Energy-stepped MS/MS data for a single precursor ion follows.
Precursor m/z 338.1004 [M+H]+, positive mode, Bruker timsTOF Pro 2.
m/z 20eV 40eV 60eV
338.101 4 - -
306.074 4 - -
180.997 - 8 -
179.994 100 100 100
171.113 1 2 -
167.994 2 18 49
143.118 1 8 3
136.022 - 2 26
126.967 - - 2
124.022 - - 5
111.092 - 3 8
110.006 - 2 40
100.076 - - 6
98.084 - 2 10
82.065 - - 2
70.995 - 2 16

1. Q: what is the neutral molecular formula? C15H19N3O2S2
2. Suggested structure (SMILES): COCCN1CCN(Cc2cnc(-c3cccs3)s2)CC1=O
3. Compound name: 1-(2-methoxyethyl)-4-{[2-(thiophen-2-yl)-1,3-thiazol-5-yl]methyl}piperazin-2-one
